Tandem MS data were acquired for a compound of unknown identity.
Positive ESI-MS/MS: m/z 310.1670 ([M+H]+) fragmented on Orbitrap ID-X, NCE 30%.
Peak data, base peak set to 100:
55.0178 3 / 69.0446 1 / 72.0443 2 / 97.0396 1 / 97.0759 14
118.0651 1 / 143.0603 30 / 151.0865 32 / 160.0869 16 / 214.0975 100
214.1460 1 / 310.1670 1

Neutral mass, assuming [M+H]+: 310.1670 - 1.0073 = 309.1597 Da.
12 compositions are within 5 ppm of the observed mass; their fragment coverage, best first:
C17H19N5O +2.5 ppm, 100%
C9H21ClFN9 +1.5 ppm, 74%
C9H23N7O3S +4.6 ppm, 60%
C14H20FN5O2 -1.2 ppm, 50%
A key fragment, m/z 55.0178, matches C3H3O+ derived from C17H19N5O and has no counterpart in C9H21ClFN9.
The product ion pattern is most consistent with C17H19N5O (mass error +2.5 ppm, RDBE 11).
Identify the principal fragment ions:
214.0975 C12H12N3O+, loss of C5H8N2
160.0869 C9H10N3+, loss of C8H10N2O
151.0865 C8H11N2O+, loss of C9H9N3
143.0603 C9H7N2+, loss of C8H13N3O
97.0759 C5H9N2+, loss of C12H11N3O
Product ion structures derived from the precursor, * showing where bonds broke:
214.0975 *CCC(=O)NN=Cc1c[nH]c2ccccc12
160.0869 *NN=Cc1c[nH]c2ccccc12
151.0865 *C(=O)CCn1nc(C)cc1C
143.0603 *N=Cc1c[nH]c2ccccc12
Answer: C17H19N5O, c1(C)cc(C)nn1CCC(=O)NN=Cc1c[nH]c2ccccc12
Chiral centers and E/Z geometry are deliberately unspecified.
